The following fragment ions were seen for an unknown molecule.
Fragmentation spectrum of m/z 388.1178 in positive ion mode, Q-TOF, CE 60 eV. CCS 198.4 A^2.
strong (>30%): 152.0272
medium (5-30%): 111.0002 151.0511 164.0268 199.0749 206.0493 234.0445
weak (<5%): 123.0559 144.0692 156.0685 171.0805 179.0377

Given [M+H]+, one obtains M = 388.1178 - 1.0073 = 387.1105 Da.
135 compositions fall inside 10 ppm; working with C18H18ClN5O3 (+1.8 ppm; RDBE 12).
Major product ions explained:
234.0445 C11H9ClN3O+, loss of C7H10N2O2
206.0493 C10H9ClN3+, loss of C8H10N2O3
179.0377 C9H8ClN2+, loss of C9H11N3O3
156.0685 C10H8N2+, loss of C8H11ClN3O3
123.0559 C6H7N2O+, loss of C12H12ClN3O2
111.0002 C6H4Cl+, loss of C12H15N5O3
Structural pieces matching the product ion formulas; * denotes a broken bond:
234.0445 *C(=O)Nc1cnn(-c2cccc(Cl)c2)c1C
206.0493 *Nc1cnn(-c2cccc(Cl)c2)c1C
179.0377 *c1cnn(-c2cccc(Cl)c2)c1*
156.0685 *c1cccc(-n2ncc(*)c2C)c1
The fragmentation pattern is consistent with COCCn1nc(C(=O)Nc2cnn(-c3cccc(Cl)c3)c2C)ccc1=O, formula C18H18ClN5O3.
